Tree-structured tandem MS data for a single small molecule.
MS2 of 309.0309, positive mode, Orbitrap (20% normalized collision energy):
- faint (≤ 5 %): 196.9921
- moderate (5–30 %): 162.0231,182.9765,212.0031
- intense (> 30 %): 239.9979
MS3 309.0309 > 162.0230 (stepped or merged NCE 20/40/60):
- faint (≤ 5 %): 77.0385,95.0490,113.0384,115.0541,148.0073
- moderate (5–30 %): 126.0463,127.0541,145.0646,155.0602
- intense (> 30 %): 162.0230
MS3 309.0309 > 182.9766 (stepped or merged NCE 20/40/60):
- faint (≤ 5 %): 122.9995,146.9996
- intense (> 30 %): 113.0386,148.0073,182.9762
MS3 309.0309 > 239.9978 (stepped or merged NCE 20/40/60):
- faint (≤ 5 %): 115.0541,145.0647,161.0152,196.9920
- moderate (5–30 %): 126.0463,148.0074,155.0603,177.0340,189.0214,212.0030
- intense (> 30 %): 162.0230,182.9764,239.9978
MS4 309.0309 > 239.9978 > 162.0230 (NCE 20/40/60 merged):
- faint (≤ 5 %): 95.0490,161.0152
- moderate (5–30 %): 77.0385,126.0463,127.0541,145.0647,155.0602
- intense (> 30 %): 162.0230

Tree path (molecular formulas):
C13H11Cl2N4O+ -(C3H4ClN4O)-> C10H7Cl+
C13H11Cl2N4O+ -(C4H6N4O)-> C9H5Cl2+
C13H11Cl2N4O+ -(C2H3N3)-> C11H8Cl2NO+ -(CHClNO)-> C10H7Cl+
{"adduct": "[M+H]+", "formula": "C13H10Cl2N4O", "smiles": "Clc1ccc(Cl)c(-c2ccc(CNn3cnnc3)o2)c1"}
